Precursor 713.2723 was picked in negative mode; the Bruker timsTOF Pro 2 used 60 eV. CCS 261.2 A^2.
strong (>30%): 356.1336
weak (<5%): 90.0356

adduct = [2M-H]-
precursor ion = C36H33F4N10O2-
formula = C18H17F2N5O
rdbe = 12
smiles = O=C(NCC1CCN(c2ccc(F)c(F)c2)C1)c1ccc2[nH]nnc2c1
name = N-{[1-(3,4-difluorophenyl)pyrrolidin-3-yl]methyl}-1H-1,2,3-benzotriazole-5-carboxamide
